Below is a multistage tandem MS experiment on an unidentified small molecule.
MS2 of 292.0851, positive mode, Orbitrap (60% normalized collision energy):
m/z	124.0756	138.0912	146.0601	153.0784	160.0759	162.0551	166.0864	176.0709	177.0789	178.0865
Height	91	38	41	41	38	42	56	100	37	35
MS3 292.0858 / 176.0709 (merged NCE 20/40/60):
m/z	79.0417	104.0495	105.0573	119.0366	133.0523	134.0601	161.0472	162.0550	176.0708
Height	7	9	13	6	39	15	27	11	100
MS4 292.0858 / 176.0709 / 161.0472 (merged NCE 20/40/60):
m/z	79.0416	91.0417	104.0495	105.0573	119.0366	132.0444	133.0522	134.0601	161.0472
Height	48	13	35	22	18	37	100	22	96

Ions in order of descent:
C11H18NO6S+, minus CH8O4S gives C10H10NO2+, minus CH3 gives C9H7NO2+
Adduct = [M+H]+
Formula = C11H17NO6S
Smiles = COc1cc(NCC(O)CS(=O)(=O)O)cc(OC)c1
